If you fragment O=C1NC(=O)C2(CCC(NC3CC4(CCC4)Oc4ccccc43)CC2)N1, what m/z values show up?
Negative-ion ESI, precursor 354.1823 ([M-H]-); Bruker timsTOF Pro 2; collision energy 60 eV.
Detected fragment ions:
m/z|Intensity
111.020|1.00
118.030|0.73
120.045|0.72
180.079|0.65
93.035|0.36
106.044|0.14
215.116|0.10
107.052|0.08
94.066|0.05
165.066|0.05
109.077|0.05
133.067|0.05
162.094|0.05
192.077|0.04
326.153|0.04
Collision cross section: 200.1
